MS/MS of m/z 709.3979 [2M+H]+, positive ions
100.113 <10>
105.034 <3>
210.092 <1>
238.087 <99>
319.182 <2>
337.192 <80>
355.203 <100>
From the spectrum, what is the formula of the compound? C21H26N2O3. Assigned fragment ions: 355.203 C21H27N2O3+; 337.192 C21H25N2O2+; 238.087 C15H12NO2+. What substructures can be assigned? amide; alcohol; benzene ring. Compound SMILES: CCN(CC(C)(C)O)C(=O)c1ccc(C)c(NC(=O)c2ccccc2)c1. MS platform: Bruker timsTOF Pro 2. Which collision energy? 20/40/60 eV combined. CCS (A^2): 265.4.
